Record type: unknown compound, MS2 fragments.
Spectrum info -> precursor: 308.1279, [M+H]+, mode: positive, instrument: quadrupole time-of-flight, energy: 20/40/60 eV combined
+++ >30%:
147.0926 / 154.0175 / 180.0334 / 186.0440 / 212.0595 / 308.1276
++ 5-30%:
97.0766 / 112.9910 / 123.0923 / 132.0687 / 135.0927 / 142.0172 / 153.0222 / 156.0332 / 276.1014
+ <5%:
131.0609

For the [M+H]+ case the neutral comes to 308.1279 - 1.0073 = 307.1206 Da.
formula_candidates=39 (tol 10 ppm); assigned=C14H18ClN5O; error=+2.1 ppm; rdbe=8
Candidate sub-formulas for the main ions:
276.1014 C13H15ClN5+, loss of methanol (CH4O)
212.0595 C9H11ClN3O+, loss of C5H8N2
186.0440 C7H9ClN3O+, loss of C7H10N2
180.0334 C8H7ClN3+, loss of C6H12N2O
154.0175 C6H5ClN3+, loss of C8H14N2O
142.0172 C5H5ClN3+, loss of C9H14N2O
123.0923 C7H11N2+, loss of C7H8ClN3O
112.9910 C4H2ClN2+, loss of C10H17N3O
97.0766 C5H9N2+, loss of C9H10ClN3O
Portions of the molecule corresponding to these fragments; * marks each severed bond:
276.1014 *C1CC(c2nc(C)c(C)[nH]2)N(c2ncc(Cl)cn2)C1
212.0595 *C1CC(OC)CN1c1ncc(Cl)cn1
186.0440 *C(CN(*)c1ncc(Cl)cn1)OC
180.0334 *C1CC(*)N(c2ncc(Cl)cn2)C1
Top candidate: 5-chloro-2-[(2S,4R)-2-(4,5-dimethyl-1H-imidazol-2-yl)-4-methoxypyrrolidin-1-yl]pyrimidine, C14H18ClN5O, SMILES c1(N2CC(OC)CC2c2nc(C)c(C)[nH]2)ncc(Cl)cn1
